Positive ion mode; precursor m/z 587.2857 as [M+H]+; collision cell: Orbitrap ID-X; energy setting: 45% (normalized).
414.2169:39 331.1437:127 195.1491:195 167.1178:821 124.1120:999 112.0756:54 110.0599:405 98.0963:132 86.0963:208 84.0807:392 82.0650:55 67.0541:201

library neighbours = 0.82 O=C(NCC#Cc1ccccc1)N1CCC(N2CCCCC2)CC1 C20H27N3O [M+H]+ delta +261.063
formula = C33H38N4O6
fragments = 167.1178 C9H15N2O+; 124.1120 C8H14N+; 110.0599 C6H8NO+; 86.0963 C5H12N+; 84.0807 C5H10N+
class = Alkaloids and derivatives > Camptothecins
np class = Alkaloids / Tryptophan alkaloids
smiles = CCc1c2c(nc3ccc(OC(=O)N4CCC(N5CCCCC5)CC4)cc13)-c1cc3c(c(=O)n1C2)COC(=O)C3(O)CC
name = irinotecan
reported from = Taiwanofungus camphoratus, Glycyrrhiza glabra
